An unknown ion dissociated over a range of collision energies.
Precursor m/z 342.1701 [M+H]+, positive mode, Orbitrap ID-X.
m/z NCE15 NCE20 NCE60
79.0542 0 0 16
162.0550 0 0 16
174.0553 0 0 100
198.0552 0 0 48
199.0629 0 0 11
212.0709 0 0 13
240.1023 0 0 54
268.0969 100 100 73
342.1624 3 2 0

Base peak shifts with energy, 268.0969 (C16H14NO3+) first, then 174.0553 (C10H8NO2+) at the top of the ramp.
{"fragments": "268.0969 C16H14NO3+, 240.1023 C15H14NO2+, 212.0709 C13H10NO2+, 199.0629 C12H9NO2+, 198.0552 C12H8NO2+, 174.0553 C10H8NO2+, 162.0550 C9H8NO2+, 79.0542 C6H7+", "formula": "C20H23NO4", "smiles": "c1cccc(C(=O)OCC(C)C)c1N1C(=O)C2C3CCC(C3)C2C1=O", "name": "isobutyl 2-(1,3-dioxooctahydro-2H-4,7-methanoisoindol-2-yl)benzoate"}
